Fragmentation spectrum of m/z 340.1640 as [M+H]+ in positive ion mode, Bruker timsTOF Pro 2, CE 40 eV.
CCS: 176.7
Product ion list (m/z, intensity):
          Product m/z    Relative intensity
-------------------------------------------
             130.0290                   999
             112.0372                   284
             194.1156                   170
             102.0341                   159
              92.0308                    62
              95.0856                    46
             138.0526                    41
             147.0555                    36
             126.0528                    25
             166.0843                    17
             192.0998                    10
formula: C17H20F3N3O
smiles: N#Cc1cccc(C(=O)NCCC2CCN(CC(F)(F)F)CC2)c1
name: 3-cyano-N-{2-[1-(2,2,2-trifluoroethyl)piperidin-4-yl]ethyl}benzamide
